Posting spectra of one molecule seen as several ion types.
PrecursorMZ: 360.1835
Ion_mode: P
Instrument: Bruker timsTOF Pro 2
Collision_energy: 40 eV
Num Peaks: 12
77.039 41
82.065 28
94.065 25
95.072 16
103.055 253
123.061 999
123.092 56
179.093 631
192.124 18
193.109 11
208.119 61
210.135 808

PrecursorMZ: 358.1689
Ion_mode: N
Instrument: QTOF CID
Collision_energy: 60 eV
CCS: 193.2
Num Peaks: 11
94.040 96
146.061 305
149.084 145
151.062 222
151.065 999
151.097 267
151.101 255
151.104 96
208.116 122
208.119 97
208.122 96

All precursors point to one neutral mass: 359.1762 from 360.1835 as [M+H]+; 359.1762 from 358.1689 as [M-H]-.
Formula: C18H22FN5O2
Fragments: from the [M-H]- precursor, 208.119 C9H14N5O-; 208.116 C12H15FNO-; 151.062 C6H7N4O-; 146.061 C9H8NO-; 94.040 C4H4N3-
Smiles: CNC(=O)c1nc(C2CCN(C(=O)C(C)c3ccccc3F)CC2)n[nH]1
